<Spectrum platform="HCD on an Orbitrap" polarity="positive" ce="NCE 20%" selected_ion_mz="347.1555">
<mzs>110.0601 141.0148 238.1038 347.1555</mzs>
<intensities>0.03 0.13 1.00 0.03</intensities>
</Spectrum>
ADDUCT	[M+H]+
CANDIDATE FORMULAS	C13H22N4O7 (-1.8 ppm), C9H18F4N8O2 (-1.9 ppm), C19H20F2N2O2 (-3.1 ppm); 33 CHNOPSFCl formulas within 5 ppm
FORMULA	C19H20F2N2O2
RDBE	10
SMILES	Cc1cccnc1OCC1CCN(C(=O)c2c(F)cccc2F)CC1
